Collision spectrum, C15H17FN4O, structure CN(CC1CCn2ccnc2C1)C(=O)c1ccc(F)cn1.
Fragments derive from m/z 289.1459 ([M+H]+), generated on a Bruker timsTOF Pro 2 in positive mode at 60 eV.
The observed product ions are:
76.018:0.14 "C5H2N+" | 81.045:0.23 "C4H5N2+" | 96.025:1.00 "C5H3FN+" | 119.061:0.35 "C7H7N2+" | 120.068:0.20 "C7H8N2+" | 121.076:0.46 "C7H9N2+"
133.077:0.15 | 135.092:0.18 "C8H11N2+"
Ion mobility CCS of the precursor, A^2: 162.3
